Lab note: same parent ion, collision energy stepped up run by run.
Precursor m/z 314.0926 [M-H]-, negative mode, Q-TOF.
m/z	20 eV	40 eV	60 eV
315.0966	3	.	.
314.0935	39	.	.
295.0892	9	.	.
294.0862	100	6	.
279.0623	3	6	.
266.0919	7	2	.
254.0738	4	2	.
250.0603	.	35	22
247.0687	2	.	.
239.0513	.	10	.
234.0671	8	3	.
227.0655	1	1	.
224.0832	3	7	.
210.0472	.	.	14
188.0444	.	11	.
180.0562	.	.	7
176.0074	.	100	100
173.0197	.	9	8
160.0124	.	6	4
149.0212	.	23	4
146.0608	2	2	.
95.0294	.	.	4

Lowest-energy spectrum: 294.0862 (C14H11F3N3O-) on top. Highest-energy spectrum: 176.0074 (C5HF3N3O-) on top.
1. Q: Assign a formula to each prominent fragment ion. 294.0862 C14H11F3N3O-; 250.0603 C12H7F3N3-; 210.0472 C12H5FN3-; 188.0444 C7H5F3N3-; 176.0074 C5HF3N3O-
2. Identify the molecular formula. C14H13F4N3O
3. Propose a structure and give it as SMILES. FC(F)(F)c1c(NC(=O)CCc2ccccc2F)cnn1C
